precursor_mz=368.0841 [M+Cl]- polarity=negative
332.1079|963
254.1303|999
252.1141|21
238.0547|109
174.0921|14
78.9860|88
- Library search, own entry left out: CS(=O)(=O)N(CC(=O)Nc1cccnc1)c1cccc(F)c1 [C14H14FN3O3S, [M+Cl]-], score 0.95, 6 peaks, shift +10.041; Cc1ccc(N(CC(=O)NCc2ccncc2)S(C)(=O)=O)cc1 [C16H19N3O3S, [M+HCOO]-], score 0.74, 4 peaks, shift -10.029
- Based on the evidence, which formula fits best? C16H19N3O3S
- Putative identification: 2-[2,5-dimethyl(methylsulfonyl)anilino]-N-(3-pyridinyl)acetamide
- Predicted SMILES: Cc1ccc(C)c(N(CC(=O)Nc2cccnc2)S(C)(=O)=O)c1
- Instrument: Orbitrap ID-X
- CE: NCE 20%
